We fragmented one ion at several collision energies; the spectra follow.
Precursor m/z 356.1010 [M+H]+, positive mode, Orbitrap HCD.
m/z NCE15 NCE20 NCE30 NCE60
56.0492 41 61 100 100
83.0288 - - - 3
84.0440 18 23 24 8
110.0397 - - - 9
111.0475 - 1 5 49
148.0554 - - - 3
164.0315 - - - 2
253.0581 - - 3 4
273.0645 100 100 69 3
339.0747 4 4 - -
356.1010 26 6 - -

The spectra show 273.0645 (C12H9F4N2O+) as the strongest signal at low energy, with 56.0492 (C3H6N+) taking its place at high energy.
formula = C16H13F4N3O2
smiles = NC1(C(=O)Nc2ccc(Oc3ccc(C(F)(F)F)cn3)c(F)c2)CC1
